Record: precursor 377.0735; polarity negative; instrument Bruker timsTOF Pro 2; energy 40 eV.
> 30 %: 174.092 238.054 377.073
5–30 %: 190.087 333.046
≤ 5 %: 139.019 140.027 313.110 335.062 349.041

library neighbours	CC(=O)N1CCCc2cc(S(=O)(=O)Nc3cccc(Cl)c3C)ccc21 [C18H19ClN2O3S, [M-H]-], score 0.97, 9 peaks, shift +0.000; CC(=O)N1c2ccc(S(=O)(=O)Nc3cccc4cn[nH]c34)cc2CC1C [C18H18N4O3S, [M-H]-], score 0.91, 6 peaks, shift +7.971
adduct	[M-H]-
candidate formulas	C18H19ClN2O3S (+0.8 ppm), C20H20Cl2O3 (+4.8 ppm), C17H16FN2O5P (+7.1 ppm), C12H17F2N6O2PS (-8.4 ppm); 167 CHNOPSFCl formulas within 10 ppm
formula	C18H19ClN2O3S
precursor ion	C18H18ClN2O3S-
fragments	333.046 C16H14ClN2O2S-; 238.054 C11H12NO3S-; 174.092 C11H12NO-; 140.027 C7H7ClN-
rdbe	10
smiles	CC(=O)N1CCCc2cc(S(=O)(=O)Nc3cc(Cl)ccc3C)ccc21
